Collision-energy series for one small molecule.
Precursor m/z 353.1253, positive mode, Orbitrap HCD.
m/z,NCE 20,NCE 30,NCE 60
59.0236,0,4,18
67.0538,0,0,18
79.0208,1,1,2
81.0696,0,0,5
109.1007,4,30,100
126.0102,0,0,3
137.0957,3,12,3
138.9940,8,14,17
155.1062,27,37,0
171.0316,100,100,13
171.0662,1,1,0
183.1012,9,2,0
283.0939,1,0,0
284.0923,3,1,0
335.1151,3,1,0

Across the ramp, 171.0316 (C7H8ClN2O+) is the base peak at the low end and 109.1007 (C8H13+) at the high end.
1. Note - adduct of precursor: [M+H]+
2. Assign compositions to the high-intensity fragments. 171.0316 C7H8ClN2O+, 155.1062 C9H15O2+, 138.9940 C7H4ClO+, 137.0957 C9H13O+, 109.1007 C8H13+, 67.0538 C5H7+, 59.0236 CH3N2O+
3. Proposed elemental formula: C17H21ClN2O4
4. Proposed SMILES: CC1(C(=O)O)CCC(C(=O)NNC(=O)c2ccccc2Cl)C1(C)C
